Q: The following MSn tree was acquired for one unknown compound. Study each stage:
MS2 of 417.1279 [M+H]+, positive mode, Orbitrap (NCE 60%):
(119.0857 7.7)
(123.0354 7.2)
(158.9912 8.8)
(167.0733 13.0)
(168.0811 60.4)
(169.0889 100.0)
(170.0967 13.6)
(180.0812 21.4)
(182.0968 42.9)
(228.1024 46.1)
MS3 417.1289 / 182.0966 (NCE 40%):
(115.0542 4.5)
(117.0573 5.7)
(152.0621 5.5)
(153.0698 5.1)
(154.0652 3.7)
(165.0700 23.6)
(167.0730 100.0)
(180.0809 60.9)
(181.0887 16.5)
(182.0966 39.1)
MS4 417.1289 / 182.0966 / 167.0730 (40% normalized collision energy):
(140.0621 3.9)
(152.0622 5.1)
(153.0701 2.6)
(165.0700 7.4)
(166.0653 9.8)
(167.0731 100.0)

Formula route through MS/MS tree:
C21H22FN2O4S+, minus C8H10FNO4S gives C13H12N+, minus CH3 gives C12H9N+
formula	C21H21FN2O4S
smiles	C(=O)(O)Cn1c2c(c3ccccc31)CC(N(C)S(=O)(=O)c1ccc(F)cc1)CC2
